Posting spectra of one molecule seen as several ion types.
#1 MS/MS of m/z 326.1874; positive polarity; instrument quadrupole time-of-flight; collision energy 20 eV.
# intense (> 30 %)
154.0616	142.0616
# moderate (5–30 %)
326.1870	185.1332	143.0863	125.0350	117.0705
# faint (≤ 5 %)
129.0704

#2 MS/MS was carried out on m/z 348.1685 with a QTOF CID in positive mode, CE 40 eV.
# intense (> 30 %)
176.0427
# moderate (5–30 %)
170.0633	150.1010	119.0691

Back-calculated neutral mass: 325.1801 from 326.1874 as [M+H]+; 325.1793 from 348.1685 as [M+Na]+.
formula	C19H23N3O2
fragments	from the [M+H]+ precursor, 185.1332 C14H17+, 154.0616 C6H8N3O2+, 142.0616 C5H8N3O2+, 125.0350 C5H5N2O2+, 117.0705 C9H9+
smiles	Cc1nnc(CC(=O)N2CC3(CCCCC3)C2c2ccccc2)o1
